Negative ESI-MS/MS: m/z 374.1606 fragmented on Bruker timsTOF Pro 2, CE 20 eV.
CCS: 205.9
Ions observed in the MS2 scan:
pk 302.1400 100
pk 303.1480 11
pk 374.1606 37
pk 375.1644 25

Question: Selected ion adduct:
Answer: [M-H]-
Question: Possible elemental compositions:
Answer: C20H25NO6 (-0.8 ppm), C14H31FNO5PS (+9.1 ppm), C15H31F2NO3S2 (-9.2 ppm); 76 CHNOPSFCl formulas within 10 ppm
Question: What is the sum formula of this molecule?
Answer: C20H25NO6
Question: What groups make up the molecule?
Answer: carboxylic acid; amide; benzene ring
Question: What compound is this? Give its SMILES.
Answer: O=C(O)CCN(C(=O)C1CC1c1ccc2c(c1)OCCO2)C1CCOCC1
